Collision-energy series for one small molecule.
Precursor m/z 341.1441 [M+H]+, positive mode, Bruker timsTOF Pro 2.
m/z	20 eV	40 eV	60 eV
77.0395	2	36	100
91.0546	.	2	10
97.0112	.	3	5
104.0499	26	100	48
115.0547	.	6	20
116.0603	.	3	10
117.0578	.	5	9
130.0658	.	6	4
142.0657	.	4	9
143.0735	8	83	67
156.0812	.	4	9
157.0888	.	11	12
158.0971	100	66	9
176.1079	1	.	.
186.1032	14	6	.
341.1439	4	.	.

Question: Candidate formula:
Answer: C18H20N4OS
Question: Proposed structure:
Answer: CC(C)(NC(=O)CCc1cccs1)c1cn(-c2ccccc2)nn1
